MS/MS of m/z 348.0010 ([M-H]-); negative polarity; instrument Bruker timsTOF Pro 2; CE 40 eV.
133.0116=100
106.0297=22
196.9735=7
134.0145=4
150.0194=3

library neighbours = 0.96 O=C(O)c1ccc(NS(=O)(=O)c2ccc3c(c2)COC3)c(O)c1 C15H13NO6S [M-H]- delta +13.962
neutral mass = 349.0079
formula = C15H11NO5S2
groups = carboxylic acid, phenol, aniline nitrogen, sulfonamide, benzene ring, thiophene
smiles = O=C(O)c1ccc(NS(=O)(=O)c2csc3ccccc23)c(O)c1
name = 4-(1-benzothiophene-3-sulfonamido)-3-hydroxybenzoic acid
